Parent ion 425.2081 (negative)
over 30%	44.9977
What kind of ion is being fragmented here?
[M+HCOO]-
Formulas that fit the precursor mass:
C23H28N2O3 (-0.3 ppm), C15H30ClFN6O2 (-1.0 ppm), C18H37ClN2S2 (+3.2 ppm), C20H29FN2O4 (-3.3 ppm), C21H33O4P (-4.6 ppm); 24 CHNOPSFCl formulas within 5 ppm
Molecular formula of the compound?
C23H28N2O3
Ion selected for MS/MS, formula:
C24H29N2O5-
DBE:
11
Proposed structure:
C1CC(C(N)=O)CCN1C(=O)C(Oc1cccc(C(C)C)c1)c1ccccc1
Instrument:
Orbitrap ID-X
Energy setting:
NCE 20%
